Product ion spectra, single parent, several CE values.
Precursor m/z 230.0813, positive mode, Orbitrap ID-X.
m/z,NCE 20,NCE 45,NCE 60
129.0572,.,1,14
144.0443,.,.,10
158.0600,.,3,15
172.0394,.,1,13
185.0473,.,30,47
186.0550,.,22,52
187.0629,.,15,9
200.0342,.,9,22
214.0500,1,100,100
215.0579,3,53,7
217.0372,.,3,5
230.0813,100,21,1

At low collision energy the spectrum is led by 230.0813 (C13H12NO3+); at high energy, 214.0500 (C12H8NO3+) takes over.
ADDUCT	[M+H]+
FRAGMENTS	215.0579 C12H9NO3+; 214.0500 C12H8NO3+; 200.0342 C11H6NO3+; 187.0629 C11H9NO2+; 186.0550 C11H8NO2+; 185.0473 C11H7NO2+; 172.0394 C10H6NO2+; 158.0600 C10H8NO+
FORMULA	C13H11NO3
SMILES	COc1ccc2nc3occc3c(OC)c2c1
NAME	Pteleine
